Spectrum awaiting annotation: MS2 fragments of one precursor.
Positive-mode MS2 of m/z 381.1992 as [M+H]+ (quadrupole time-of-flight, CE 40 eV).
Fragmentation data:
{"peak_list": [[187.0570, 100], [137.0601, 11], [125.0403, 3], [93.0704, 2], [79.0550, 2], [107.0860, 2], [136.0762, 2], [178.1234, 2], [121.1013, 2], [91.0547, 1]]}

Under [M+H]+, neutral M equals 381.1992 - 1.0073 = 380.1919 Da.
formula_candidates=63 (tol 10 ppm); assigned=C20H26F2N2O3; error=+2.0 ppm; rdbe=8
With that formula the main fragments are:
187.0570 C9H9F2O2+, loss of C11H18N2O
137.0601 C8H9O2+, loss of C12H18F2N2O
125.0403 C7H6FO+, loss of C13H21FN2O2
Annotated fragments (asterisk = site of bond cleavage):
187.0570 *Cc1ccc(OC)c(OC(F)F)c1
137.0601 *Cc1ccc(OC)c(O*)c1
Answer: N-{[3-(difluoromethoxy)-4-methoxyphenyl]methyl}-1-(propan-2-yl)-2-azaspiro[3.4]oct-6-ene-2-carboxamide; C20H26F2N2O3; COc1ccc(CNC(=O)N2CC3(CC=CC3)C2C(C)C)cc1OC(F)F
Be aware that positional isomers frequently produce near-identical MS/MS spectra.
